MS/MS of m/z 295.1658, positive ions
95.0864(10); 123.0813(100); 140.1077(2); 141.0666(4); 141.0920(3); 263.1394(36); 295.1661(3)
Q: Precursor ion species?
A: [M+H]+
Q: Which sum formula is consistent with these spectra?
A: C15H22N2O4
Q: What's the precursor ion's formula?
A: C15H23N2O4+
Q: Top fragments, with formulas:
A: 263.1394 C14H19N2O3+, 141.0920 C8H13O2+, 141.0666 C6H9N2O2+, 123.0813 C8H11O+, 95.0864 C7H11+
Q: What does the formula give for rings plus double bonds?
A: 6
Q: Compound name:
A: methyl 2-[2-(5-methyl-1,2-oxazol-3-yl)acetamido]cycloheptane-1-carboxylate
Q: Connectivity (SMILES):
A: COC(=O)C1CCCCCC1NC(=O)Cc1cc(C)on1
Q: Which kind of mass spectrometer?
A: Bruker timsTOF Pro 2
Q: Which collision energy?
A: 20 eV
Q: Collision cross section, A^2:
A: 167.0
